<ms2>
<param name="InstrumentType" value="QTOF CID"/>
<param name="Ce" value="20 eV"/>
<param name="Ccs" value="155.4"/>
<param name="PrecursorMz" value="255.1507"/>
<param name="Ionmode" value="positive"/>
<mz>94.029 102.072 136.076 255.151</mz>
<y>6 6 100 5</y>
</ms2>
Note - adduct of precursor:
[M+H]+
Formulas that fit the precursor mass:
C13H19FN2O2 (+1.4 ppm), C16H18N2O (+5.9 ppm), C6H16F2N8O (+7.5 ppm); 12 CHNOPSFCl formulas within 10 ppm
State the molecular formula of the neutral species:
C13H19FN2O2
Annotated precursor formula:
C13H20FN2O2+
RDB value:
5
Which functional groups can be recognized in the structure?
amide, alcohol, pyrrolidine
Give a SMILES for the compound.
c1ccc(C(=O)N2CC(F)CC2CO)n1C(C)C
Name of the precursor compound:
[(2S,4S)-4-fluoro-1-[1-(propan-2-yl)-1H-pyrrole-2-carbonyl]pyrrolidin-2-yl]methanol
